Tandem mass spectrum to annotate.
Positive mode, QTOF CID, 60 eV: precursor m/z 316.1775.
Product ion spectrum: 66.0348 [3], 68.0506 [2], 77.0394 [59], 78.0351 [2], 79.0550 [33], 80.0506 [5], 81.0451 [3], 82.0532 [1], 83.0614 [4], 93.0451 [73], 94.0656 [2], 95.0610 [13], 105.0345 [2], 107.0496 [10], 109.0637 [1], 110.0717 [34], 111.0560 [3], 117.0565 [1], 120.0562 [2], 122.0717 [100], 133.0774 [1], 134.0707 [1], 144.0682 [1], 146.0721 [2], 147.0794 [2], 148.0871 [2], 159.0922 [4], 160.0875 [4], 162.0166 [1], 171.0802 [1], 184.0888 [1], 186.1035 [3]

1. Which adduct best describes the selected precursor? [M+H]+
2. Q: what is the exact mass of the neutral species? 315.1695
3. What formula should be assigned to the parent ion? C16H22N5O2+
4. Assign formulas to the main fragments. 122.0717 C6H8N3+; 110.0717 C5H8N3+; 93.0451 C5H5N2+; 79.0550 C6H7+; 77.0394 C6H5+
5. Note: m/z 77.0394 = C6H5+
6. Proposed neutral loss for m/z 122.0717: C10H14N2O2
7. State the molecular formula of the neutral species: C16H21N5O2
8. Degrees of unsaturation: 9
9. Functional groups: alcohol; pyrimidine
10. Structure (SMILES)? Cc1cnc(NCC2CC(c3nc(C4CC4)no3)CC2O)nc1
